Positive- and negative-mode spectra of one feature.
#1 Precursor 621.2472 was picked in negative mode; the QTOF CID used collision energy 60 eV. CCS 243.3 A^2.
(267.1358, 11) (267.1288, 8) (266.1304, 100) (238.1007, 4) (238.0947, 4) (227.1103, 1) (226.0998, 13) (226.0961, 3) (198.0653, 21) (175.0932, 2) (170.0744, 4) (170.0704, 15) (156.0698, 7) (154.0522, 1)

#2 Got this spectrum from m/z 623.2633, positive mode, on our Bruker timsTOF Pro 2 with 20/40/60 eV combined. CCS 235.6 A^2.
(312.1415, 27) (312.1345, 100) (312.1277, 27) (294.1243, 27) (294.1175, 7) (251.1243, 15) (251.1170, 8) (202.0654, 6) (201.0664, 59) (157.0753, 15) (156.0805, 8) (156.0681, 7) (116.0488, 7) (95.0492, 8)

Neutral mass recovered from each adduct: 311.1272 from 621.2472 as [2M-H]-, 311.1280 from 623.2633 as [2M+H]+.
Empirical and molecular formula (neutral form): C17H17N3O3
Write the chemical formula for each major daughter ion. from the [2M-H]- precursor, 266.1304 C16H16N3O-, 238.1007 C14H12N3O-, 226.0998 C13H12N3O-, 198.0653 C11H8N3O-, 156.0698 C10H8N2-
Please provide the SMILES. O=C(O)c1ccn(-c2cccc(CNC(=O)C3CC34CC4)c2)n1
